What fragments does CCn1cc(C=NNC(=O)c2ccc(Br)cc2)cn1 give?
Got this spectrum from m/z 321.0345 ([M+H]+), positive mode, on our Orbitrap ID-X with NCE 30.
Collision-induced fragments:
Peak: 94.0398, Intensity: 21
Peak: 97.0758, Intensity: 21
Peak: 122.0710, Intensity: 100
Peak: 181.9601, Intensity: 2
Peak: 182.9439, Intensity: 63
Peak: 197.9550, Intensity: 3
Peak: 199.9705, Intensity: 9
Peak: 224.9661, Intensity: 2
Peak: 321.0348, Intensity: 13
